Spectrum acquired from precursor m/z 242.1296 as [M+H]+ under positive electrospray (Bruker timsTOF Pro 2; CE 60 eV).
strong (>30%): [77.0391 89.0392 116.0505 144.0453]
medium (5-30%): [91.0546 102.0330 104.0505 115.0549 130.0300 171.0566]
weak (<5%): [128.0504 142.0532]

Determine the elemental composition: C14H15N3O. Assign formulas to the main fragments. 171.0566 C10H7N2O+, 142.0532 C9H6N2+, 77.0391 C6H5+. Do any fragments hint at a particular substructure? 77.0391 = phenyl. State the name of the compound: N-(cyclopropylmethyl)-3-phenyl-1H-pyrazole-4-carboxamide. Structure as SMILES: O=C(NCC1CC1)c1c[nH]nc1-c1ccccc1.
